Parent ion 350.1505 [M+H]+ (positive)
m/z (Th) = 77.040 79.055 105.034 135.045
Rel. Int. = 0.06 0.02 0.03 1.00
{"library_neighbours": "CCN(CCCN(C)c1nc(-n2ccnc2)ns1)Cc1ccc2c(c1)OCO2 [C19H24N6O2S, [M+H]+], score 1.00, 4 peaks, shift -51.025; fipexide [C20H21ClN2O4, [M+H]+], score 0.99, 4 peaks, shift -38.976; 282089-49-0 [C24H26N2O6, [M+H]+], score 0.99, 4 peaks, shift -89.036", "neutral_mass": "349.1426", "formula": "C20H19N3O3", "fragments": "135.045 C8H7O2+, 105.034 C7H5O+, 77.040 C6H5+", "smiles": "CC(C(=O)N(Cc1ccc2c(c1)OCO2)c1ccccc1)n1cccn1", "instrument": "Bruker timsTOF Pro 2", "collision_energy": "20/40/60 eV combined", "ccs": "182.1"}
